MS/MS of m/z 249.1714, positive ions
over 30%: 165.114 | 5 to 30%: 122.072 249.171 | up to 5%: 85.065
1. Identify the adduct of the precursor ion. [M+H]+
2. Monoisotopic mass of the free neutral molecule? 248.1637
3. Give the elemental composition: C13H20N4O
4. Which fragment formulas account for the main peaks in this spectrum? 165.114 C8H13N4+; 122.072 C6H8N3+; 85.065 C5H9O+
5. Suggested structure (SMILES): c1ccnc(N2CCN(C(=O)CC(C)C)CC2)n1
6. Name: 3-methyl-1-[4-(pyrimidin-2-yl)piperazin-1-yl]butan-1-one
7. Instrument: Bruker timsTOF Pro 2
8. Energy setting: 20 eV
9. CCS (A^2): 159.4
